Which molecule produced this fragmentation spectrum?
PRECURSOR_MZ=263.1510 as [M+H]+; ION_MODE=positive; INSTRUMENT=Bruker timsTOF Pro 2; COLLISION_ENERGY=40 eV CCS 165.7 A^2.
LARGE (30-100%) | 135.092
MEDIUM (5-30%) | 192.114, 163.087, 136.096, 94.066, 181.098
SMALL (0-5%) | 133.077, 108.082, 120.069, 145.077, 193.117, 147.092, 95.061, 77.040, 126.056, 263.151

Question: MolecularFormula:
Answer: C13H18N4O2
Question: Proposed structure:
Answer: C1c2c(cnn2C)CCC1C(=O)N1CC(=O)N(C)C1
